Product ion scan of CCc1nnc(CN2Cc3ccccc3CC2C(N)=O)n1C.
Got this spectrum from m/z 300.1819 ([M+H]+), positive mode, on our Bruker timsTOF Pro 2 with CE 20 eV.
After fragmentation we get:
|mz|Intensity|ion|
|---:|---:|---:|
|112.0874|32|C5H10N3+|
|124.0876|30|C6H10N3+|
|126.1030|35|C6H12N3+|
|132.0813|231|C9H10N+|
|144.0814|106|C10H10N+|
|161.1080|46|C10H13N2+|
|189.1028|365|C11H13N2O+|
|190.0989|62|C10H12N3O+|
|255.1615|999|C15H19N4+|
|300.1826|169|C16H22N5O+|
